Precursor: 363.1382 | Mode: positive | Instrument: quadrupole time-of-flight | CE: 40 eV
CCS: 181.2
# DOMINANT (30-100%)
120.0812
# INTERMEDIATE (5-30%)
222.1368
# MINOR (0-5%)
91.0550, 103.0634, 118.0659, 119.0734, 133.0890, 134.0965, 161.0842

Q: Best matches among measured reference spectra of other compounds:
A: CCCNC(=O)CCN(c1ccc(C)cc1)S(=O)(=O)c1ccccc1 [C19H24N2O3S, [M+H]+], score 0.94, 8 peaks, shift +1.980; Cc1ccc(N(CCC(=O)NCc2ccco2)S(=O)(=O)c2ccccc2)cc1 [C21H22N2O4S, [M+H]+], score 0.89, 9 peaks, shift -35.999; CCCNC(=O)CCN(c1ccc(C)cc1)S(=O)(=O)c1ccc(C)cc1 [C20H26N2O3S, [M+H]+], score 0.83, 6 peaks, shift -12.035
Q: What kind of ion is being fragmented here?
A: [M+H]+
Q: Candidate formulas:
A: C18H22N2O4S (+2.5 ppm), C21H18F4O (+4.3 ppm), C16H19FN6OS (-4.4 ppm); 105 CHNOPSFCl formulas within 10 ppm
Q: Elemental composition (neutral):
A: C18H22N2O4S
Q: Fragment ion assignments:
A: 222.1368 C12H18N2O2+, 120.0812 C8H10N+, 119.0734 C8H9N+
Q: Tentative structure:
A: Cc1ccc(N(CCC(=O)NCCO)S(=O)(=O)c2ccccc2)cc1
